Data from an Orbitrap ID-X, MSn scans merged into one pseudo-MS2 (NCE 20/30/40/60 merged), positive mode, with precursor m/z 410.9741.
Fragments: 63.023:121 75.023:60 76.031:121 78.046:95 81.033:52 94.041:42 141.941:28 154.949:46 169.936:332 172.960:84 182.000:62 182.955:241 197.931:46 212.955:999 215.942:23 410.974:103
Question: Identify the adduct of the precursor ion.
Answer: [M+H]+
Question: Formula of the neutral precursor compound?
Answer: C16H12BrClN2O4
Question: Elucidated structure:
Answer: COc1ccc(Br)cc1C(=O)NN=Cc1cc2c(cc1Cl)OCO2
